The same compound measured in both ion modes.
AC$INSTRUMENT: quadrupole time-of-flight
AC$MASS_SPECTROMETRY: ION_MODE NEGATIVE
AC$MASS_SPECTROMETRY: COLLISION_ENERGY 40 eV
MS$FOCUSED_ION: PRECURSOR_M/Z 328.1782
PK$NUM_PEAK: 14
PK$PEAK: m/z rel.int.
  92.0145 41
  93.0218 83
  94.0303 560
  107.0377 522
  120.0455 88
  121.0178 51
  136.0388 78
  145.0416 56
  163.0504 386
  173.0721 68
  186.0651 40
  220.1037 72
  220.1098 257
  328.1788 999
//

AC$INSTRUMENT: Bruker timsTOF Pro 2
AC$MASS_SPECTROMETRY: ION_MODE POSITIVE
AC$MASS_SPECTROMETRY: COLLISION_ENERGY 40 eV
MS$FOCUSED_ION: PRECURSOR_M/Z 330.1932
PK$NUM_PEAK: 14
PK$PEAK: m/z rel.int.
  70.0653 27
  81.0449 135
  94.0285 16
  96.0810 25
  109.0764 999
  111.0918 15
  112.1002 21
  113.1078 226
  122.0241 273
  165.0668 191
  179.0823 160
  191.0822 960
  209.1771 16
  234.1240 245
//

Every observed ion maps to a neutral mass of 329.1855 from 328.1782 as [M-H]-; 329.1859 from 330.1932 as [M+H]+.
Which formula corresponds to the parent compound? C17H23N5O2
Can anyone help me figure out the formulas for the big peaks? from the [M+H]+ precursor, 234.1240 C12H16N3O2+; 191.0822 C10H11N2O2+; 122.0241 C6H4NO2+; 113.1078 C6H13N2+; 109.0764 C6H9N2+
Which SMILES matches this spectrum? CCn1ccnc1CN1CCCN(C(=O)c2cccnc2O)CC1
